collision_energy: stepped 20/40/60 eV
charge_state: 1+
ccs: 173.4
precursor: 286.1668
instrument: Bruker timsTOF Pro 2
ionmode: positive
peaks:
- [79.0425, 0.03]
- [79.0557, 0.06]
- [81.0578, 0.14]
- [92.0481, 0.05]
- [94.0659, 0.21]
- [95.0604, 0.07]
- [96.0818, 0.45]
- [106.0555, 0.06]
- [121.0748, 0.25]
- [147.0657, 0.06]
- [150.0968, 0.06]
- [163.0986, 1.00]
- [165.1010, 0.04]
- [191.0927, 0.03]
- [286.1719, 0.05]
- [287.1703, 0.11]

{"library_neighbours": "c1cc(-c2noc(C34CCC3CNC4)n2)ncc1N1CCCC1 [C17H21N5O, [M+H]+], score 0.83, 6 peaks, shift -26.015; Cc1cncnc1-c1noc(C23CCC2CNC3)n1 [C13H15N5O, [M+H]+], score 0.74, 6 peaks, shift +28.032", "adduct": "[M+H]+", "candidate_formulas": "C15H19N5O (+2.0 ppm), C12H20FN5O2 (-2.0 ppm), C12H25F2NO2S (+7.4 ppm), C9H24ClN5O3 (+9.7 ppm); 15 CHNOPSFCl formulas within 10 ppm", "formula": "C15H19N5O", "fragments": "163.0986 C8H11N4+; 96.0818 C6H10N+; 94.0659 C6H8N+", "smiles": "CN(C)c1ccc(-c2noc(C34CCC3CNC4)n2)nc1"}
